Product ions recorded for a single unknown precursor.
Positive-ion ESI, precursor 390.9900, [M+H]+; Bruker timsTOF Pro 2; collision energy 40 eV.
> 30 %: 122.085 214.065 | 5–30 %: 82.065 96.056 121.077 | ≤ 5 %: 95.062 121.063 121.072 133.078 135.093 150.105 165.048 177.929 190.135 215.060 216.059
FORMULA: C12H15BrN4O2S2
SMILES: Cc1nc(S(=O)(=O)NCC2CCc3nccn3C2)sc1Br
